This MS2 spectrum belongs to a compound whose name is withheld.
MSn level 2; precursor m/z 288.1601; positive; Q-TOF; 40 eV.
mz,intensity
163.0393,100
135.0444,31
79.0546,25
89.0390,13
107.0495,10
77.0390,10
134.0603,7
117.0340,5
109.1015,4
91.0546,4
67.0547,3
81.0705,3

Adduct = [M+H]+
Formula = C17H21NO3
Smiles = C=C1CCC(CNC(=O)c2cccc(CC(=O)O)c2)CC1
